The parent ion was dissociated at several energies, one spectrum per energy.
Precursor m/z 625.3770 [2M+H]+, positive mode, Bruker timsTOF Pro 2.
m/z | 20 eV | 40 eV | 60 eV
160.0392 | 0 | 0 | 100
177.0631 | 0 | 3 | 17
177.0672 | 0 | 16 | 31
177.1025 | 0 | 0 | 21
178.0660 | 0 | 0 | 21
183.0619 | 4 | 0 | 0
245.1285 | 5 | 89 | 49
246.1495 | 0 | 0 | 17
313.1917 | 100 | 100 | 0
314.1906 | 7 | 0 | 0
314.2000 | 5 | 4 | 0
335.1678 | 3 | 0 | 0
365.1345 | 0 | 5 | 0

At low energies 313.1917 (C19H25N2O2+) dominates the spectrum; 160.0392 (C9H6NO2+) does so at high energies.
formula: C19H24N2O2
smiles: O=C(Cc1noc2ccccc12)N(C1CCCC1)C1CCCC1
